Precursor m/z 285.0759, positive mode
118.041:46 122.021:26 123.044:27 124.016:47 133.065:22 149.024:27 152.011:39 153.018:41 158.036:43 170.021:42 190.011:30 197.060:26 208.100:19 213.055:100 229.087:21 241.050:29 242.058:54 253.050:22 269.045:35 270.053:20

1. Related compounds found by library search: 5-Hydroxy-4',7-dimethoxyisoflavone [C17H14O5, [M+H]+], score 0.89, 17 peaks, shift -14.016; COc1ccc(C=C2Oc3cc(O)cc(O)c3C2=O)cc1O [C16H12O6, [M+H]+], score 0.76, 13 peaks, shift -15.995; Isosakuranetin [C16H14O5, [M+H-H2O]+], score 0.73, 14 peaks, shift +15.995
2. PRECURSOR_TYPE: [M+H]+
3. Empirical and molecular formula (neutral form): C16H12O5
4. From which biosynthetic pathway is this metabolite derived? Shikimates and Phenylpropanoids; Isoflavonoids
5. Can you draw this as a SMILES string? COc1ccc(-c2coc3cc(O)cc(O)c3c2=O)cc1
6. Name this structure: biochanin A
7. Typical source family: Fabaceae
8. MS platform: Orbitrap ID-X
9. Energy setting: 60% (normalized)
